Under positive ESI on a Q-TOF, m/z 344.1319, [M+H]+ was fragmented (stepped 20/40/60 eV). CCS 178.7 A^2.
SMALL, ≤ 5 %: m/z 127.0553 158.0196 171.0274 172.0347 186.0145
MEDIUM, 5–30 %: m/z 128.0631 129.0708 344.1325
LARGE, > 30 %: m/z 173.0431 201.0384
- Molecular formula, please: C19H21NO3S
- Annotation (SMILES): COC(=O)C1CCN(C(=O)c2sccc2-c2ccc(C)cc2)CC1
